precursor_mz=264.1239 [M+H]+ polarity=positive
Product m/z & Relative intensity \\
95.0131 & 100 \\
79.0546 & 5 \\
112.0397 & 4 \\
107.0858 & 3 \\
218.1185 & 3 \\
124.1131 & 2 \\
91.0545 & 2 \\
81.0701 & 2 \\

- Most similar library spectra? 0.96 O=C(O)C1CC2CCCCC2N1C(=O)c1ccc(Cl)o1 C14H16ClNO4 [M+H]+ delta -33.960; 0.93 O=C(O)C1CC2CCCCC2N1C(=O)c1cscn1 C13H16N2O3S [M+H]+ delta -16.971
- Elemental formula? C14H17NO4
- What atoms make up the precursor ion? C14H18NO4+
- Please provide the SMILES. O=C(O)C1CC2CCCCC2N1C(=O)c1ccco1
- Which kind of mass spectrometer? Bruker timsTOF Pro 2
- CE: 40 eV
